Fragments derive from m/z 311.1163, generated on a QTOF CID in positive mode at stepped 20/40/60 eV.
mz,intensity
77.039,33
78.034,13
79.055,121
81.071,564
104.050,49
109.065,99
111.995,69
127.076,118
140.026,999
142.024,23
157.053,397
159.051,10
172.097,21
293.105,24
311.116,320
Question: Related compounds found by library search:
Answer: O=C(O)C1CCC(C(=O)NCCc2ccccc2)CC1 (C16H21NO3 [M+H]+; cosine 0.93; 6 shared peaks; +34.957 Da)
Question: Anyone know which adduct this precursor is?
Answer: [M+H]+
Question: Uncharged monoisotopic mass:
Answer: 310.1084
Question: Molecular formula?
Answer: C15H19ClN2O3
Question: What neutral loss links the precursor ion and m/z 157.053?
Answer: C8H10O3
Question: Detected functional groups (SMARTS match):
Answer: carboxylic acid, amide, pyridine, aryl chloride
Question: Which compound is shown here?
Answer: 4-{[(1S)-1-(5-chloropyridin-2-yl)ethyl]carbamoyl}cyclohexane-1-carboxylic acid
Question: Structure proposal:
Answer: CC(NC(=O)C1CCC(C(=O)O)CC1)c1ccc(Cl)cn1
